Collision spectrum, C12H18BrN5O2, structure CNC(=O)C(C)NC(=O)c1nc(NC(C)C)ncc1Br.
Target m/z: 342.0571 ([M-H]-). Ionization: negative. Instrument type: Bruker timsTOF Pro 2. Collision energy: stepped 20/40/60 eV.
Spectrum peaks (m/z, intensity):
342.056,125 [C12H17BrN5O2-]
213.998,244 [C7H9BrN3-]
127.051,1000 [C5H7N2O2-]
112.027,81
78.919,490 [Br-]
Collision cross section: 176.1
